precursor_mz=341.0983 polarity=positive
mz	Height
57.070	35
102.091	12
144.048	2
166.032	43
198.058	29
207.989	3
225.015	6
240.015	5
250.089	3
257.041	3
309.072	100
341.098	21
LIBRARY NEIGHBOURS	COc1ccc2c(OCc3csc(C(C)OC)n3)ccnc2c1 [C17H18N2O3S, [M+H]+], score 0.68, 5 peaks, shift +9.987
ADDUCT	[M+H]+
FORMULA	C15H20N2O3S2
FRAGMENTS	309.072 C14H17N2O2S2+; 198.058 C9H12NO2S+; 166.032 C8H8NOS+; 102.091 C5H12NO+; 57.070 C4H9+
GROUPS	ester; amide; methoxy; thiophene
SMILES	COC(=O)c1c(NC(=S)NC(=O)C(C)(C)C)sc2c1CCC2
INSTRUMENT	Orbitrap ID-X
COLLISION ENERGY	NCE 15%
